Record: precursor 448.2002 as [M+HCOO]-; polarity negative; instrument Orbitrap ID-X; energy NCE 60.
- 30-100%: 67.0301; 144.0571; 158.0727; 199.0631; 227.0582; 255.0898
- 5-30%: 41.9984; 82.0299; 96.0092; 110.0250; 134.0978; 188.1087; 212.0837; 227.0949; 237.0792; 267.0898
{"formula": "C23H25N5O2", "smiles": "Cc1cc(C)c(N2CC(C(=O)NCc3ccnc(-n4ccnc4)c3)CC2=O)c(C)c1"}
